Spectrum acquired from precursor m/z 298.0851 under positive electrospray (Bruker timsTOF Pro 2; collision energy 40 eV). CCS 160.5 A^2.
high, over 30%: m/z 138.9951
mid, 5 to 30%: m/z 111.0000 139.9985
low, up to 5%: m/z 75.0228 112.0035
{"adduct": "[M+H]+", "candidate_formulas": "C14H16ClNO4 (+3.5 ppm), C20H11NO2 (-3.9 ppm), C11H13FN5O2P (-4.3 ppm), C7H10F3N7O3 (-6.4 ppm), C15H11N3O4 (+9.7 ppm); 45 CHNOPSFCl formulas within 10 ppm", "formula": "C14H16ClNO4", "smiles": "C1COCCC1N(CC(=O)O)C(=O)c1ccccc1Cl"}
